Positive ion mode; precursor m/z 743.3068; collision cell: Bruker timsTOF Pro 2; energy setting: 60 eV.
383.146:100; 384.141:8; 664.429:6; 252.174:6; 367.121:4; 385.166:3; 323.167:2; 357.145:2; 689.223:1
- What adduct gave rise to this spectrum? [2M+Na]+
- Molecular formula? C21H20N4O2
- Formula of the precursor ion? C42H40N8NaO4+
